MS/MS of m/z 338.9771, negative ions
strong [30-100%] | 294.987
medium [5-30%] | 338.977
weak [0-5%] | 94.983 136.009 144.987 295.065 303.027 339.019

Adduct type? [M-H]-
What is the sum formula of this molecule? C14H10Cl2N2O2S
Calculated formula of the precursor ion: C14H9Cl2N2O2S-
Which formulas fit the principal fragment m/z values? 294.987 C13H9Cl2N2S-
Output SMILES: Cc1nn(Cc2ccc(Cl)cc2Cl)c2sc(C(=O)O)cc12
MS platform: Orbitrap ID-X
Energy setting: stepped or merged NCE 15/20/60
